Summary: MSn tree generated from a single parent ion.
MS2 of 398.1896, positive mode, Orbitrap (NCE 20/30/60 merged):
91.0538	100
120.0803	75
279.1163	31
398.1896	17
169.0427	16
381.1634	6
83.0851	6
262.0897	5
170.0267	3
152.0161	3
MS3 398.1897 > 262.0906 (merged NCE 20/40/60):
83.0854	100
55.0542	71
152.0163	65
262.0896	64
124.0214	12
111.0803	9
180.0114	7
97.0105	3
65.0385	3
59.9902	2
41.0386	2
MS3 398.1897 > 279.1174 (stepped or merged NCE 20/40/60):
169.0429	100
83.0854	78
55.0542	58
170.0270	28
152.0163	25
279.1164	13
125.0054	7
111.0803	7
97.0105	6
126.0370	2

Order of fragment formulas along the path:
C22H28N3O2S+ -(C8H12N2)-> C14H16NO2S+
Question: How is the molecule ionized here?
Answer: [M+H]+
Question: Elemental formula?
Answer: C22H27N3O2S
Question: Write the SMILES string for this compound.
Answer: c1cccc(CN2CCc3c(sc(NC(=O)C4CCCCC4)c3C(N)=O)C2)c1
